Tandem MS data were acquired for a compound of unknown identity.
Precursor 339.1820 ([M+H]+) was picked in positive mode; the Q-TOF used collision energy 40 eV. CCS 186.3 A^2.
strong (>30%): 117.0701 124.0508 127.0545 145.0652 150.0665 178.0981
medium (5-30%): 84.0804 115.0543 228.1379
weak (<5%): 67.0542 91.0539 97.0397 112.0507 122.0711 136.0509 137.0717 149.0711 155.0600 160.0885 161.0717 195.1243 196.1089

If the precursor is [M+H]+, then M = 339.1820 - 1.0073 = 338.1747 Da.
Mass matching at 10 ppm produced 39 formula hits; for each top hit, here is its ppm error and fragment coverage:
C19H22N4O2 +1.3 ppm, 95%
C16H23FN4O3 -2.1 ppm, 96%
C12H19FN10O +5.9 ppm, 96%
C16H26N4O2S -8.6 ppm, 95%
Parsimony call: C19H22N4O2 (+1.3 ppm, RDBE 11) beats C16H23FN4O3, which covers the fragments equally but needs more heteroatom kinds.
So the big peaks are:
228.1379 C15H18NO+, loss of C4H5N3O
178.0981 C9H12N3O+, loss of C10H11NO
150.0665 C7H8N3O+, loss of C12H15NO
145.0652 C10H9O+, loss of C9H14N4O
127.0545 C10H7+, loss of C9H16N4O2
124.0508 C5H6N3O+, loss of C14H17NO
117.0701 C9H9+, loss of C10H14N4O2
115.0543 C9H7+, loss of C10H16N4O2
84.0804 C5H10N+, loss of C14H13N3O2; tetrahydropyridinium (piperidine type)
This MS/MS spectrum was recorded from O=C(NC1CCCN(c2ncc[nH]c2=O)C1)C1CC1c1ccccc1, which has the formula C19H22N4O2.
